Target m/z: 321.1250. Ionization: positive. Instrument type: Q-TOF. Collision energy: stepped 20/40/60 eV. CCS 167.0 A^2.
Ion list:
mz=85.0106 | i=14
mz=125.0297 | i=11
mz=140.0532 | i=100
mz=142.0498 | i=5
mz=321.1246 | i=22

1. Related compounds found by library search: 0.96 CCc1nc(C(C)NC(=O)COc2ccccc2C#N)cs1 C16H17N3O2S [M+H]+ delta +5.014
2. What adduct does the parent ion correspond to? [M+H]+
3. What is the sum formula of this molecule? C14H19F3N2OS
4. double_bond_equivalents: 5
5. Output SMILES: c1sc(CC)nc1C(C)NC(=O)C1(C(F)(F)F)CCCC1
